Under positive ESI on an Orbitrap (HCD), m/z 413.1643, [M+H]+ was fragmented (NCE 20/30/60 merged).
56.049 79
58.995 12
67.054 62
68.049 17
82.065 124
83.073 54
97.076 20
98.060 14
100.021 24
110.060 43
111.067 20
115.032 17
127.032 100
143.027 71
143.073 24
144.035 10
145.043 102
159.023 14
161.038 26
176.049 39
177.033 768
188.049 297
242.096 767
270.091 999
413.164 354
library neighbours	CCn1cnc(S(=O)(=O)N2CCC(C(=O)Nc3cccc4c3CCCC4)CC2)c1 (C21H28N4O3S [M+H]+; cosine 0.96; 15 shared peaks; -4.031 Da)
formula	C21H24N4O3S
fragments	270.091 C11H16N3O3S+; 242.096 C10H16N3O2S+; 188.049 C6H10N3O2S+; 145.043 C5H9N2OS+; 82.065 C5H8N+
smiles	CCn1cnc(S(=O)(=O)N2CCC(C(=O)Nc3cccc4ccccc34)CC2)c1
name	1-[(1-ETHYL-1H-IMIDAZOL-4-YL)SULFONYL]-N-(NAPHTHALEN-1-YL)PIPERIDINE-4-CARBOXAMIDE
